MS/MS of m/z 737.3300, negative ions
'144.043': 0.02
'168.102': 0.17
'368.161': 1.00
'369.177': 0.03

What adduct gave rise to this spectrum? [2M-H]-
Empirical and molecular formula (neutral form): C20H23N3O4
Major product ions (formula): 368.161 C20H22N3O4-; 168.102 C9H14NO2-
Molecular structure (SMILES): C1(C(=O)O)CC2CCCCC2N1C(=O)Cn1nc(C)c2ccccc2c1=O
MS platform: Bruker timsTOF Pro 2
Collision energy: 20/40/60 eV combined
CCS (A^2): 256.1
